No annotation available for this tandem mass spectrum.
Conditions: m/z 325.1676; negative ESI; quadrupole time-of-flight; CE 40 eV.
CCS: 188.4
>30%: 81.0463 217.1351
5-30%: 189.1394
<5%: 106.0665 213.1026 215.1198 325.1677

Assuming [M-H]-, subtracting the adduct gives 325.1676 + 1.0073 = 326.1749 Da for the neutral.
Taking C18H22N4O2 from the 32 candidates at 10 ppm (+1.8 ppm error, RDBE 10).
Can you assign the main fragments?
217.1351 C13H17N2O-, loss of C5H4N2O
189.1394 C12H17N2-, loss of C6H4N2O2
81.0463 C4H5N2-, loss of C14H16N2O2
Explained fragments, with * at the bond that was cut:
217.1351 *Nc1ccc(C)c(C(=O)N2CCCCC2)c1
81.0463 *c1cn[nH]c1C
Thus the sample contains 5-methyl-N-[4-methyl-3-(piperidine-1-carbonyl)phenyl]-1H-pyrazole-4-carboxamide (C18H22N4O2), drawn as Cc1ccc(NC(=O)c2cn[nH]c2C)cc1C(=O)N1CCCCC1.
